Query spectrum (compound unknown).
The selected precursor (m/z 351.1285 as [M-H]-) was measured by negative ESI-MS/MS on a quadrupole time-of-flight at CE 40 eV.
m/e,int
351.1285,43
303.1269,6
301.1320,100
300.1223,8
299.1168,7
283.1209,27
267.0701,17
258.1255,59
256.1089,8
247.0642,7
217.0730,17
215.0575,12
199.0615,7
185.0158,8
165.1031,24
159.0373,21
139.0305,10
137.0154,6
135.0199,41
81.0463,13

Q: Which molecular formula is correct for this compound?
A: C16H18F2N4O3
Q: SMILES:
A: Cc1nn(C2CCOCC2)cc1C(=O)Nc1ccc(OC(F)F)nc1
Q: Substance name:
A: N-[6-(difluoromethoxy)pyridin-3-yl]-3-methyl-1-(oxan-4-yl)-1H-pyrazole-4-carboxamide
